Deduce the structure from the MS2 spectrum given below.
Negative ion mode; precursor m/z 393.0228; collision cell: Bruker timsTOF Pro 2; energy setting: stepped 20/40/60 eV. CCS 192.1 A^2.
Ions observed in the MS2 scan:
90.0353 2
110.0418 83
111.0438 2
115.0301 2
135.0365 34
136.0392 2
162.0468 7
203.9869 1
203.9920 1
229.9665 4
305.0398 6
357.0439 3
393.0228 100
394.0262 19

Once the [M-H]- adduct is accounted for, M = 393.0228 + 1.0073 = 394.0301 Da.
Formula: C16H12ClFN4O3S, -0.5 ppm, RDBE 12 (one of 242 candidates at 10 ppm).
Fragment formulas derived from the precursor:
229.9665 C8H5ClNO3S-, loss of C8H6FN3
162.0468 C8H5FN3-, loss of C8H6ClNO3S
Pretty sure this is CS(=O)(=O)c1ccc(Cl)c(NC(=O)c2cnn(-c3ccc(F)cc3)n2)c1 - formula checks out as C16H12ClFN4O3S.
